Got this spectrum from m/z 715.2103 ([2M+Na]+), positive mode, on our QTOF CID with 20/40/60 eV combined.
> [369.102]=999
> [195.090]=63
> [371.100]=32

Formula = C16H18N4O3S
Fragments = 195.090 C11H12N2Na+
Smiles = CCc1nc(CS(=O)(=O)c2nccn2-c2ccc(C)cc2C)no1
Name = 3-({[1-(2,4-dimethylphenyl)-1H-imidazol-2-yl]sulfonyl}methyl)-5-ethyl-1,2,4-oxadiazole
